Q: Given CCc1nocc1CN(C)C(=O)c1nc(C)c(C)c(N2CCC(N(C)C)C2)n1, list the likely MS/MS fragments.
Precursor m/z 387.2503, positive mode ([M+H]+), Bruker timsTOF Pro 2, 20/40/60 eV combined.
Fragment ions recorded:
82.0287 | 10 <C4H4NO+>; 148.0872 | 4 <C8H10N3+>; 174.1032 | 9 <C10H12N3+>; 175.1000 | 4; 176.1149 | 4; 189.1136 | 4 <C10H13N4+>; 193.1093 | 7 <C9H13N4O+>; 204.1372 | 7; 205.1087 | 12 <C10H13N4O+>; 207.1242 | 7 <C10H15N4O+>; 215.1298 | 4 <C12H15N4+>; 233.1399 | 28 <C12H17N4O+>; 250.1664 | 7 <C12H20N5O+>; 278.1978 | 34 <C14H24N5O+>; 342.1920 | 4 <C18H24N5O2+>; 387.2507 | 100 <C20H31N6O2+>
